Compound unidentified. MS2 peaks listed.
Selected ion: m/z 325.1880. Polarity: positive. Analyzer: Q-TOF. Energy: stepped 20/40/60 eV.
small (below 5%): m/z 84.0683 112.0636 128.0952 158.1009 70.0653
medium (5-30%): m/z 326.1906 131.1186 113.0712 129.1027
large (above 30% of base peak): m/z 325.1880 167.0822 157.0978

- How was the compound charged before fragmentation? [M+H]+
- Monoisotopic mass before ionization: 324.1798
- Formula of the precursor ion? C15H25N4O4+
- Identify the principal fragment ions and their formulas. 167.0822 C8H11N2O2+, 157.0978 C7H13N2O2+, 131.1186 C6H15N2O+, 129.1027 C6H13N2O+, 113.0712 C5H9N2O+
- Write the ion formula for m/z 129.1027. C6H13N2O+
- Which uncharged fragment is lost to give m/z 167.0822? C7H14N2O2
- Formula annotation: C15H24N4O4
- What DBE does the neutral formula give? 6
- Groups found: amide; alcohol; tertiary amine; piperazine
- Annotated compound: N-(5-tert-butyl-1,2-oxazol-3-yl)-2-[4-(2-hydroxyethyl)piperazin-1-yl]-2-oxoacetamide
- Top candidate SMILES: CC(C)(C)c1cc(NC(=O)C(=O)N2CCN(CCO)CC2)no1
